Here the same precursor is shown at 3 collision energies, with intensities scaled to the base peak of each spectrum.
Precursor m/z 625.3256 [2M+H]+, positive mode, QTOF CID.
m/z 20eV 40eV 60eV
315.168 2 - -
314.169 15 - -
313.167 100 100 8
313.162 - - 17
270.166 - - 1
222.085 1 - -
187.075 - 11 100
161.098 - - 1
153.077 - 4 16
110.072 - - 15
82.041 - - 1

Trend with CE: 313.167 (C17H21N4O2+) dominant early, 187.075 (C12H11O2+) dominant late.
fragments: 313.167 C17H21N4O2+, 187.075 C12H11O2+, 153.077 C6H9N4O+, 110.072 C5H8N3+
formula: C17H20N4O2
smiles: CCn1cnnc1CNC(=O)c1oc2c(C)ccc(C)c2c1C
